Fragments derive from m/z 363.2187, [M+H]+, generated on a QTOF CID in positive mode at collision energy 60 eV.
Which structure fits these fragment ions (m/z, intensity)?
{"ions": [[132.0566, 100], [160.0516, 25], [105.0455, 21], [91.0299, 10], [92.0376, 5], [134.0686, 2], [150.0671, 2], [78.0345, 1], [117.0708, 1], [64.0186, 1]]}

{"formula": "C22H26N4O", "smiles": "Cc1nc2c(C(=O)N3CCC(Cc4ccc(C(C)C)cc4)C3)ccnc2[nH]1", "name": "1-{2-methyl-3H-imidazo[4,5-b]pyridine-7-carbonyl}-3-{[4-(propan-2-yl)phenyl]methyl}pyrrolidine"}
